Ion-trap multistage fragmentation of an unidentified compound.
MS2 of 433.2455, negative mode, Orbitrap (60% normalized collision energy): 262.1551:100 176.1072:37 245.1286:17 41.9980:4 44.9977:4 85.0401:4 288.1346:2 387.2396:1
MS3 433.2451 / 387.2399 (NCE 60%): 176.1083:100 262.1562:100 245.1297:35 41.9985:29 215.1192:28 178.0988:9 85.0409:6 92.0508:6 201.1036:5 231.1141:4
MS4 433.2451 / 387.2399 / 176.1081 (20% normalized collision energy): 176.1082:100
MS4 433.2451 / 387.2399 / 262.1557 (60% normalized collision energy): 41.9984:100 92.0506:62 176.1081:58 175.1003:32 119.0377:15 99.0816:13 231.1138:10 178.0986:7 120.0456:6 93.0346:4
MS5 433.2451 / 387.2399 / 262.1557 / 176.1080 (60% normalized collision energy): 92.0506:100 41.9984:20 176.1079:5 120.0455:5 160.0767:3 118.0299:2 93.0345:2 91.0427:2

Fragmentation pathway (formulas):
C22H33N4O5-, minus CH2O2 gives C21H31N4O3-, minus C10H17N3O2 gives C11H14NO-
C22H33N4O5-, minus CH2O2 gives C21H31N4O3-, minus C7H11NO gives C14H20N3O2-, minus C3H6N2O gives C11H14NO-
Determine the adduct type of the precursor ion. [M+HCOO]-
Elemental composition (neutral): C21H32N4O3
Structure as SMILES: c1cc(C(=O)NCCNC(=O)NC2CCCCC2)ccc1NC(=O)C(C)(C)C
